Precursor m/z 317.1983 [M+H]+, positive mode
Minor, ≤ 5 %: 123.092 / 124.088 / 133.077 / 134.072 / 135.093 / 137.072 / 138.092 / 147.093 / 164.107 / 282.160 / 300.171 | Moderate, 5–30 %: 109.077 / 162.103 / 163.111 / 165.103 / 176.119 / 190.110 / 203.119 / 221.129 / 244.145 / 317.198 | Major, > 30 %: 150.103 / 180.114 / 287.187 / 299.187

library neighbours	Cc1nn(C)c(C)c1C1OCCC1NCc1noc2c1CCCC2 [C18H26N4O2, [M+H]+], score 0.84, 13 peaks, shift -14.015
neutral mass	316.1899
candidate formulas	C17H24N4O2 (+3.5 ppm), C17H32OS2 (+5.0 ppm), C12H24F4N4O (+7.6 ppm), C14H25F5N2 (-8.7 ppm), C22H24N2 (-9.3 ppm); 19 CHNOPSFCl formulas within 10 ppm
formula	C17H24N4O2
fragments	299.187 C17H23N4O+; 287.187 C16H23N4O+; 180.114 C9H14N3O+
name	(2R,3S)-2-(1,5-dimethyl-1H-pyrazol-4-yl)-N-[(4,5,6,7-tetrahydro-1,2-benzoxazol-3-yl)methyl]oxolan-3-amine
smiles	Cc1c(C2OCCC2NCc2noc3c2CCCC3)cnn1C
instrument	Bruker timsTOF Pro 2
collision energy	20 eV
ccs	176.8
